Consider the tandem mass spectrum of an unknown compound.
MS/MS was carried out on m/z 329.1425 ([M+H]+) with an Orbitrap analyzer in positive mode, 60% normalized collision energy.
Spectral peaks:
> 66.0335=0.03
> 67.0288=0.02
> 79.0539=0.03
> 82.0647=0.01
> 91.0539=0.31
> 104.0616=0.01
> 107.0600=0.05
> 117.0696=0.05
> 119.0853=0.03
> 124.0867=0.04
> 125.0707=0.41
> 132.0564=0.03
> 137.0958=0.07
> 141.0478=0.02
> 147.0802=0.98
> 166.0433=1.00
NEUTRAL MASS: 328.1358
FORMULA: C17H20N4OS
SMILES: Cc1cc(C)nc(NC(=S)NC(=O)c2ccc(C(C)C)cc2)n1
